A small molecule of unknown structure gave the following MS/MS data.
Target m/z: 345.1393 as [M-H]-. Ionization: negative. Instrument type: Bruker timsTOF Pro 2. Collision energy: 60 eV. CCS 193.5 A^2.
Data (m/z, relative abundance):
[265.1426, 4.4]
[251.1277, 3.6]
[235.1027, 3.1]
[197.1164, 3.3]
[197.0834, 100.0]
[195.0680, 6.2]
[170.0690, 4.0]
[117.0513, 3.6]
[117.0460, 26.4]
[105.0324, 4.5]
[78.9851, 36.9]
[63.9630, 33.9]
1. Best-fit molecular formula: C17H22N4O2S
2. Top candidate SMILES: CS(=O)(=O)CC1CCN(c2cc(Nc3ccccc3)ncn2)CC1
